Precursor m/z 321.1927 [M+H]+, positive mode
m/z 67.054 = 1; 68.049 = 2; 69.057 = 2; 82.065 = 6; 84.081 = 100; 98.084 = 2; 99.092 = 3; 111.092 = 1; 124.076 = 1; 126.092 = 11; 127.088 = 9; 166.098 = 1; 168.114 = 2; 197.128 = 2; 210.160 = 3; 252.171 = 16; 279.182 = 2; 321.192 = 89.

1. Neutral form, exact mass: 320.1848
2. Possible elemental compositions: C16H24N4O3 (+1.8 ppm), C14H26F2N4S (+2.5 ppm), C14H23F3N4O (+9.5 ppm); 18 CHNOPSFCl formulas within 10 ppm
3. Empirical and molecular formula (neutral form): C16H24N4O3
4. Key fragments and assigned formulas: 252.171 C13H22N3O2+, 126.092 C7H12NO+, 84.081 C5H10N+
5. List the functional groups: amide, tertiary amine, piperazine, pyrrolidine
6. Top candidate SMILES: CC(=O)N1CCC(C)(C(=O)N2CCN(Cc3ccon3)CC2)C1
7. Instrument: Bruker timsTOF Pro 2
8. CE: 20/40/60 eV combined
9. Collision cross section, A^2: 167.4
